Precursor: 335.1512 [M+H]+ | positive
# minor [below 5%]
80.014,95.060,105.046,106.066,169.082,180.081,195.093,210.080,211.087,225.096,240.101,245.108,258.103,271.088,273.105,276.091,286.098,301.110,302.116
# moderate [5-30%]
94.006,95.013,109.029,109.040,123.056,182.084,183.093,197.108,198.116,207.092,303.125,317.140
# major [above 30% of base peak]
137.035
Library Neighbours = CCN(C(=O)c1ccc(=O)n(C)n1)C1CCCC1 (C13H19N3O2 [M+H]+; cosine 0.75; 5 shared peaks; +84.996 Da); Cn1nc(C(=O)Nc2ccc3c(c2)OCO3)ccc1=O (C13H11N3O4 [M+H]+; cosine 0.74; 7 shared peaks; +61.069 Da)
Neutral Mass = 334.1430
Candidate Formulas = C15H27Cl2F3 (-0.8 ppm), C19H18N4O2 (+2.8 ppm), C18H22O6 (+6.8 ppm), C12H25ClF2N2O4 (-9.5 ppm); 55 CHNOPSFCl formulas within 10 ppm
Formula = C19H18N4O2
Fragments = 317.140 C19H17N4O+, 207.092 C14H11N2+, 198.116 C13H14N2+, 197.108 C13H13N2+, 183.093 C12H11N2+, 182.084 C12H10N2+, 137.035 C6H5N2O2+, 109.040 C5H5N2O+
Name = 1-methyl-N-{2-[methyl(phenyl)amino]phenyl}-6-oxo-1,6-dihydropyridazine-3-carboxamide
Smiles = CN(c1ccccc1)c1ccccc1NC(=O)c1ccc(=O)n(C)n1
Instrument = Bruker timsTOF Pro 2
Collision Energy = 40 eV
Ccs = 179.9
